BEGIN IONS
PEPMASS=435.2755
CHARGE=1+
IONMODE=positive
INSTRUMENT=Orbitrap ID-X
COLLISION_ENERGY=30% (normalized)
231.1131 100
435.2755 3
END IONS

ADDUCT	[M+H]+
NEUTRAL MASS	434.2682
FORMULA	C26H34N4O2
FRAGMENTS	231.1131 C13H15N2O2+
RDBE	12
SMILES	NC(=O)C1CCCN(c2ccc(C(=O)NC3CCN(CCc4ccccc4)CC3)cc2)C1
